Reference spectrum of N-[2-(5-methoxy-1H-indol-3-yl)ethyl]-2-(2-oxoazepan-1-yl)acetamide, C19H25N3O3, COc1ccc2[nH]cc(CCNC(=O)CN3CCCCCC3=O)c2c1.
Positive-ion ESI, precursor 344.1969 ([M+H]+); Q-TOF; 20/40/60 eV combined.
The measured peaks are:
s (over 30%)	154.087 [C8H12NO2+],126.092 [C7H12NO+],98.097 [C6H12N+]
